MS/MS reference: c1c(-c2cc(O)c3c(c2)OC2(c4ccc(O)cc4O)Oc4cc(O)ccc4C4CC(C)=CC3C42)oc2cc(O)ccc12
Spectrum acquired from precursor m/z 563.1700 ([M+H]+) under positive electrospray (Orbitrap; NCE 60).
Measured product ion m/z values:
67.0539:0.06; 95.0488:0.08; 123.0436:1.00; 211.0752:0.05; 255.0652:0.10; 387.0865:0.10; 425.1021:0.06; 441.1338:0.10
